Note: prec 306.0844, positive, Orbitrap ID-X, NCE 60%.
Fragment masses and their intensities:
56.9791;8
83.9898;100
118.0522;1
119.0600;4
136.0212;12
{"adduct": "[M+H]+", "neutral_mass": "305.0769", "precursor_ion": "C13H16N5S2+", "fragments": "56.9791 C2HS+", "formula": "C13H15N5S2", "rdbe": "9", "groups": "thioether, pyridine", "smiles": "CCCSCc1nnc2sc(-c3ccc(C)nc3)nn12"}
